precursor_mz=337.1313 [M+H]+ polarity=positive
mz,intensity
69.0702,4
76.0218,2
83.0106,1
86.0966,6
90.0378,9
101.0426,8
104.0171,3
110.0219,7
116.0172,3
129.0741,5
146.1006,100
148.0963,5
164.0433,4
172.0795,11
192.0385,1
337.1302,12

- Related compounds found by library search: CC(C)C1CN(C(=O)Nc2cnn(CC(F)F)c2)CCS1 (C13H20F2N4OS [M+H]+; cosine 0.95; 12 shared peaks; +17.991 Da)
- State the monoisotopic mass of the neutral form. 336.1232
- Candidate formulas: C14H24O7S (-0.7 ppm), C13H19F3N4OS (+2.5 ppm), C18H16F4N2 (-2.8 ppm), C10H20N6O5S (+7.2 ppm); 65 CHNOPSFCl formulas within 10 ppm
- Deduce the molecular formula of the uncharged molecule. C13H19F3N4OS
- Interpreted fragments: 172.0795 C8H14NOS+; 164.0433 C5H5F3N3+; 146.1006 C7H16NS+; 129.0741 C7H13S+; 101.0426 C5H9S+; 90.0378 C3H8NS+; 86.0966 C5H12N+; 69.0702 C5H9+
- Rings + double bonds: 5
- Elucidated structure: CC(C)C1CN(C(=O)Nc2cnn(CC(F)(F)F)c2)CCS1
- Known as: 2-(propan-2-yl)-N-[1-(2,2,2-trifluoroethyl)-1H-pyrazol-4-yl]thiomorpholine-4-carboxamide
- Instrument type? Bruker timsTOF Pro 2
- Collision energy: 20/40/60 eV combined
- CCS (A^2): 177.8
